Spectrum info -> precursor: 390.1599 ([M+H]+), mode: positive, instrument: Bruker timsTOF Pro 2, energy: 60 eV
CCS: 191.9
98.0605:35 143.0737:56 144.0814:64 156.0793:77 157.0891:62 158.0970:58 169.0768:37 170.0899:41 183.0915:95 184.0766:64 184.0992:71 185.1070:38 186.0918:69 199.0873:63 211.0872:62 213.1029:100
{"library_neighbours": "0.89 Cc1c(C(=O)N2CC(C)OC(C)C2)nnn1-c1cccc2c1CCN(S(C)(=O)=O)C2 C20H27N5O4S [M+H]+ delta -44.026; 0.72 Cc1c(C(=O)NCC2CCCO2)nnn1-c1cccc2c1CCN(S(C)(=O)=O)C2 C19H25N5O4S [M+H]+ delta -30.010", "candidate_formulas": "C13H26F2N3O6P (-0.3 ppm), C10H25ClFN9O2S (+0.5 ppm), C18H23N5O3S (+1.2 ppm), C11H17F6N9 (+3.9 ppm), C17H25ClF5NO (-4.8 ppm); 104 CHNOPSFCl formulas within 10 ppm", "formula": "C18H23N5O3S", "precursor_ion": "C18H24N5O3S+", "rdbe": "10", "smiles": "Cc1c(C(=O)N2CCCC2)nnn1-c1cccc2c1CCN(S(C)(=O)=O)C2"}
